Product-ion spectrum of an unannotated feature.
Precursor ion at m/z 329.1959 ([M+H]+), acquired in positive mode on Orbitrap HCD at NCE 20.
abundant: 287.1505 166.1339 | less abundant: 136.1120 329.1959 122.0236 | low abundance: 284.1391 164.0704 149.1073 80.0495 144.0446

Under [M+H]+, neutral M equals 329.1959 - 1.0073 = 328.1886 Da.
5 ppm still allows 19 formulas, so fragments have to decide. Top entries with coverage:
C13H25ClN8 -1.4 ppm, 96%
C18H24N4O2 -4.0 ppm, 100%
C9H26FN8O2P -4.3 ppm, 66%
C10H26ClFN8O -4.8 ppm, 71%
C18H24N4O2 accounts for the largest share of fragment intensity and is selected (-4.0 ppm, RDBE 9).
Main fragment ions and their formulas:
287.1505 C15H19N4O2+, loss of propene (C3H6)
284.1391 C16H18N3O2+, loss of C2H7N
166.1339 C9H16N3+, loss of C9H9NO2
136.1120 C9H14N+, loss of C9H11N3O2
122.0236 C6H4NO2+, loss of C12H21N3
Output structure CC(C)Oc1ccc(C(=O)N2CCCC(c3cnn(C)c3)C2)cn1, formula C18H24N4O2.
